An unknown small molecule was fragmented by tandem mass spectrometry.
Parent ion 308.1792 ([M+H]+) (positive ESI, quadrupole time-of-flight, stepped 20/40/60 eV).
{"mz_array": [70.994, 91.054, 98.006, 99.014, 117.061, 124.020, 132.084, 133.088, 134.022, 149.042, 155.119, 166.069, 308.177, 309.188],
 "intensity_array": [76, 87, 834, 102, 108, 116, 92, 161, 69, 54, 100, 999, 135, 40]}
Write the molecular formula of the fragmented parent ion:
C16H26N3OS+
Assigned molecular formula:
C16H25N3OS
Sum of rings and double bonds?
6
What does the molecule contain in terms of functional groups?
amide; tertiary amine; piperidine; thiazole
Structural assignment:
CC(=O)NC1CCN(Cc2cnc(C3CCCC3)s2)CC1
So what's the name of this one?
N-{1-[(2-cyclopentyl-1,3-thiazol-5-yl)methyl]piperidin-4-yl}acetamide
